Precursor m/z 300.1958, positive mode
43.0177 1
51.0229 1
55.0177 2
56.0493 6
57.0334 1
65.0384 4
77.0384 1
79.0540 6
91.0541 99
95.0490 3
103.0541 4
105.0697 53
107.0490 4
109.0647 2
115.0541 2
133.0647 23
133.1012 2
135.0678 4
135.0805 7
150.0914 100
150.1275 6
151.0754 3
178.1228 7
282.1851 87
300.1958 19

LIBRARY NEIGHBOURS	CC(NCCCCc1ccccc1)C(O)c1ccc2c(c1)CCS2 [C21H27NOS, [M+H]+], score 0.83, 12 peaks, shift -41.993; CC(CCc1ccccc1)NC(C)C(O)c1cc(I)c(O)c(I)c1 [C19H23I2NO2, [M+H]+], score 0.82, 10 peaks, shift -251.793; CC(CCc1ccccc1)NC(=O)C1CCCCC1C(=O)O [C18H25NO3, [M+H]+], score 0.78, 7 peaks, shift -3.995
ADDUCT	[M+H]+
NEUTRAL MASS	299.1885
CANDIDATE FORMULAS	C19H25NO2 (0.0 ppm), C10H27FN5O2P (-0.4 ppm), C11H27ClFN5O (-1.0 ppm); 9 CHNOPSFCl formulas within 5 ppm
FORMULA	C19H25NO2
PRECURSOR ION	C19H26NO2+
DIAGNOSTIC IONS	91.0541 = benzyl/tropylium
CLASS	Phenylpropanes
SMILES	CC(CCc1ccccc1)NC(C)C(O)c1ccc(O)cc1
NAME	Lopac-N-153
INSTRUMENT	Orbitrap ID-X, MSn scans merged into one pseudo-MS2
COLLISION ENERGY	NCE 20/30/40/60 merged
